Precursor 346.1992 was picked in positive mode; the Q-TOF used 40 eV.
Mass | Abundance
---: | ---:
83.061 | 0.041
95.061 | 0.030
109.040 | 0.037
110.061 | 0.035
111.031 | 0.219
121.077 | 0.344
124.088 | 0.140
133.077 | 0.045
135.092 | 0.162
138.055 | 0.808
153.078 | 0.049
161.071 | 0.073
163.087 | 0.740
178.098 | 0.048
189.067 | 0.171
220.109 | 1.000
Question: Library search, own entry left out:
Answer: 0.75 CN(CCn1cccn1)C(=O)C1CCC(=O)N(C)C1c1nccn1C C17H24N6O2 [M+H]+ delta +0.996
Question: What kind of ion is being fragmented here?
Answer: [M+H]+
Question: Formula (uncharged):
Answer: C16H23N7O2
Question: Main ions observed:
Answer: 220.109 C11H14N3O2+; 189.067 C10H9N2O2+; 163.087 C9H11N2O+; 138.055 C7H8NO2+; 135.092 C8H11N2+; 124.088 C6H10N3+; 121.077 C7H9N2+; 111.031 C3H3N4O+
Question: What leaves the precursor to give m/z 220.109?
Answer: C5H10N4
Question: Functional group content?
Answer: amide; lactam; imidazole
Question: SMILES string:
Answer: c1cnc(C2C(C(=O)Nc3ncnn3C(C)C)CCC(=O)N2C)n1C
